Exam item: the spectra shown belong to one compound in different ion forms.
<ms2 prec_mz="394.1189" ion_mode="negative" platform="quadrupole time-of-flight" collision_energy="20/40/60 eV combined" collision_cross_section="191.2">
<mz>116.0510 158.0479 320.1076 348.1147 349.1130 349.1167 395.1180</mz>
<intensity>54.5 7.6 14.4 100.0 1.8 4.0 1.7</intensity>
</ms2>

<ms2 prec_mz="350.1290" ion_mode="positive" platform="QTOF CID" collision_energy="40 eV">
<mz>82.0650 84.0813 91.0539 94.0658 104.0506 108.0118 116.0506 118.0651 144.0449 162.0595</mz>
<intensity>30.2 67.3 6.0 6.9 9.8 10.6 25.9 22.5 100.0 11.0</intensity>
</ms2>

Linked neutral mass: 349.1207 from 394.1189 as [M+HCOO]-; 349.1217 from 350.1290 as [M+H]+
FORMULA: C15H19N5O3S
FRAGMENTS: from the [M+H]+ precursor, 162.0595 C6H12NO2S+; 108.0118 C2H6NO2S+; 94.0658 C6H8N+; 84.0813 C5H10N+; 82.0650 C5H8N+
SMILES: CS(=O)(=O)N1CCC(NC(=O)c2cn(-c3ccccc3)nn2)CC1
